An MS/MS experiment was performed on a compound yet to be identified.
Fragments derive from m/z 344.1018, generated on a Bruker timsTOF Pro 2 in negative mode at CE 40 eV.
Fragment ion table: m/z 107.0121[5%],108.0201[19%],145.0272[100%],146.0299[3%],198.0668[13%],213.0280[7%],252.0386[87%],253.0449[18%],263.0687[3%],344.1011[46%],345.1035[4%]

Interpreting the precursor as [M-H]- gives M = 344.1018 + 1.0073, i.e. 345.1091 Da.
formula_candidates=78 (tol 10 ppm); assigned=C18H14F3N3O; error=+0.5 ppm; rdbe=12
Reading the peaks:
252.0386 C11H5F3N3O-, loss of toluene (C7H8)
198.0668 C11H8N3O-, loss of C7H5F3
145.0272 C7H4F3-, loss of C11H9N3O
108.0201 C4H2N3O-, loss of C14H11F3
Substructure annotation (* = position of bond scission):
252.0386 *n1nccc1NC(=O)c1cccc(C(F)(F)F)c1
198.0668 *C(=O)Nc1ccnn1Cc1ccccc1
145.0272 *c1cccc(C(F)(F)F)c1
108.0201 *C(=O)Nc1ccnn1*
Taken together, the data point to O=C(Nc1ccnn1Cc1ccccc1)c1cccc(C(F)(F)F)c1 (C18H14F3N3O).
